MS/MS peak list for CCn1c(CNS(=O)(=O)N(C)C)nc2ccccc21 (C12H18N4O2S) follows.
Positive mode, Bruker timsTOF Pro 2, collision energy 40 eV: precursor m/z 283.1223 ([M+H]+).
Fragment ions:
Big peaks: 159.092 [C10H11N2+]. Mid-size peaks: 118.066, 119.061 [C7H7N2+], 131.061 [C8H7N2+], 145.077 [C9H9N2+], 146.073 [C8H8N3+], 174.103 [C10H12N3+], 238.065 [C10H12N3O2S+]. Small peaks: 92.051, 118.053 [C7H6N2+], 133.076 [C8H9N2+], 157.077 [C10H9N2+].
